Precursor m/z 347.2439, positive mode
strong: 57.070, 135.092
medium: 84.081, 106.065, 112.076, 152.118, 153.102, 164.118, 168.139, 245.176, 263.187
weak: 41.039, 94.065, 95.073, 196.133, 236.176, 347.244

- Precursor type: [M+H]+
- Molecular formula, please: C19H30N4O2
- Write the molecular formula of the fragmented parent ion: C19H31N4O2+
- Assign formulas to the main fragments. 263.187 C14H23N4O+, 245.176 C14H21N4+, 152.118 C8H14N3+, 135.092 C8H11N2+, 57.070 C4H9+
- Diagnostic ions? 84.081 = tetrahydropyridinium (piperidine type), 57.070 = butyl cation
- Write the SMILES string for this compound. CC(C)(C)C(=O)N1CCCC(C(=O)NCc2cccc(N(C)C)n2)C1
- Which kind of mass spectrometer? Orbitrap ID-X
- CE: NCE 45
